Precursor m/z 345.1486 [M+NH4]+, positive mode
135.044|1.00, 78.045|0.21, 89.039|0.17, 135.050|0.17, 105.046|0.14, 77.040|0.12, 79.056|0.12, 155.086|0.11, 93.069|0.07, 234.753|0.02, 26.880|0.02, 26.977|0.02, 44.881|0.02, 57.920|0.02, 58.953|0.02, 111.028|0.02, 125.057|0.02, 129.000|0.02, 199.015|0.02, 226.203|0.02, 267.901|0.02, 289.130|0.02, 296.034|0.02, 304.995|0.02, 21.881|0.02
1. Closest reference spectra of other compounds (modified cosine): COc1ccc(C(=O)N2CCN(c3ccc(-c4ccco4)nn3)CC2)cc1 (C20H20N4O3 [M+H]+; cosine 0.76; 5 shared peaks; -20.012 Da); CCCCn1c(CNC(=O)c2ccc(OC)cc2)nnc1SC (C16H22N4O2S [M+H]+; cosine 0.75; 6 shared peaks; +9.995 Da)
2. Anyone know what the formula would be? C15H21NO5S
3. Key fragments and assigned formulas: 135.044 C8H7O2+, 93.069 C7H9+, 89.039 C7H5+, 78.045 C6H6+, 77.040 C6H5+
4. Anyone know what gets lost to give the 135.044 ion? C7H18N2O3S
5. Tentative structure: O=C(O)c1cccc(CNS(=O)(=O)CCC2CCOCC2)c1
6. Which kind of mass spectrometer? Bruker timsTOF Pro 2
7. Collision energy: 60 eV
8. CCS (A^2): 250.1
